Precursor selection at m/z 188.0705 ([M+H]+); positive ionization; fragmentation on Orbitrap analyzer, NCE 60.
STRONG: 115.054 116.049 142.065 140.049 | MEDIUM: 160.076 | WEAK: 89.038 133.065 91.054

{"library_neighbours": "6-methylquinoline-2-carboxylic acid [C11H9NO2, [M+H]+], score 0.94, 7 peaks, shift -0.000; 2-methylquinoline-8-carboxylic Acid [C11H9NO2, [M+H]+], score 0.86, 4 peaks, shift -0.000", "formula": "C11H9NO2", "fragments": "160.076 C10H10NO+; 142.065 C10H8N+; 140.049 C10H6N+", "neutral_losses": "CO (carbon monoxide) to 160.076, CH2O2 (formic acid (or H2O + CO)) to 142.065", "class": "Organoheterocyclic compounds > Quinolines and derivatives", "smiles": "Cc1cc(C(=O)O)nc2ccccc12"}
